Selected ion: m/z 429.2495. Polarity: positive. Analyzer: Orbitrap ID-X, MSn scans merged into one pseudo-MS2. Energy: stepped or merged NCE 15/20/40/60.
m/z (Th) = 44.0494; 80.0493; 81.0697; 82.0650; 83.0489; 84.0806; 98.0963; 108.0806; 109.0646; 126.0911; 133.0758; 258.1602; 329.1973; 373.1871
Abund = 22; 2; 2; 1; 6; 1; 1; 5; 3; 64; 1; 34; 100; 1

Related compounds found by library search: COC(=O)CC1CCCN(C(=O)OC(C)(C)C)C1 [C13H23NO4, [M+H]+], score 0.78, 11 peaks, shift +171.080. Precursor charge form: [M+H]+. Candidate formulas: C23H32N4O4 (-0.3 ppm), C16H29F5N8 (-3.1 ppm), C22H37ClN2O4 (-4.6 ppm); 42 CHNOPSFCl formulas within 5 ppm. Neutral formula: C23H32N4O4. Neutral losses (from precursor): C5H8O2 (a Boc group, as isobutene + CO2) to 329.1973. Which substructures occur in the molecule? amide, carbamate, benzene ring, piperidine. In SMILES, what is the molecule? Cc1ccccc1-c1noc(CC2CCCN(C(=O)C(C)NC(=O)OC(C)(C)C)C2)n1.
